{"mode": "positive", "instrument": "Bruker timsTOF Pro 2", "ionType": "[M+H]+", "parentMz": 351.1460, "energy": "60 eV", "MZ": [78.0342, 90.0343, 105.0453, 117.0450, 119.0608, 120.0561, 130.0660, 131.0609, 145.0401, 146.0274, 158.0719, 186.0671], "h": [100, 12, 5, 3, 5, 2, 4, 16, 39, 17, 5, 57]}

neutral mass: 350.1379
formula: C19H18N4O3
fragments: 186.0671 C10H8N3O+, 158.0719 C9H8N3+, 90.0343 C6H4N+, 78.0342 C5H4N+
smiles: CCOC(=O)c1ccccc1NC(=O)c1cnn(-c2ccccn2)c1C
name: ethyl 2-[5-methyl-1-(pyridin-2-yl)-1H-pyrazole-4-amido]benzoate
